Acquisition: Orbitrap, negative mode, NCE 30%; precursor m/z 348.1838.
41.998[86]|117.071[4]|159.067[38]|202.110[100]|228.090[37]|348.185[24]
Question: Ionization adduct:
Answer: [M-H]-
Question: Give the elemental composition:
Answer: C20H23N5O
Question: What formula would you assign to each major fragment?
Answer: 228.090 C11H10N5O-; 202.110 C10H12N5-; 159.067 C8H7N4-; 117.071 C9H9-; 41.998 CNO-
Question: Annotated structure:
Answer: c1ccc(C(CC)C(=O)NCCNc2ccc(-n3cccc3)nn2)cc1
